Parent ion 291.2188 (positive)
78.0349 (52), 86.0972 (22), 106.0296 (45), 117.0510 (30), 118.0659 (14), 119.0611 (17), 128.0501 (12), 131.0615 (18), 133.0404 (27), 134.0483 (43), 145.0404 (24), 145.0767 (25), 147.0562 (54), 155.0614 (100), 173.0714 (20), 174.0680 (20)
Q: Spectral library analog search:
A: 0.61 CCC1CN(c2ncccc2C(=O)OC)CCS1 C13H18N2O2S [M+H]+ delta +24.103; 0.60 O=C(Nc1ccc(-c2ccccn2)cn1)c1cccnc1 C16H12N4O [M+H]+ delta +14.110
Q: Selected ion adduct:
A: [M+H]+
Q: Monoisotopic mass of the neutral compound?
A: 290.2107
Q: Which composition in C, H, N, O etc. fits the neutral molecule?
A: C16H26N4O
Q: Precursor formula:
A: C16H27N4O+
Q: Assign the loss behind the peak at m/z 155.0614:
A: C6H20N2O
Q: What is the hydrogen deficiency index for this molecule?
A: 6
Q: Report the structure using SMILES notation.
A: CCN(CC)C1CCN(c2ncccc2C(=O)N(C)C)C1
Q: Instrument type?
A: Bruker timsTOF Pro 2
Q: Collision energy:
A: 60 eV
Q: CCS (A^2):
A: 165.3
